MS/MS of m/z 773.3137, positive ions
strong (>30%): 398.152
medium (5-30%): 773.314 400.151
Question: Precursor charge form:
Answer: [2M+Na]+
Question: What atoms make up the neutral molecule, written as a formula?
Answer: C19H25N3O3S
Question: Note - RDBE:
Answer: 9
Question: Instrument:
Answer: Bruker timsTOF Pro 2
Question: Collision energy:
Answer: 20 eV
Question: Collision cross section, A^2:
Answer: 281.0
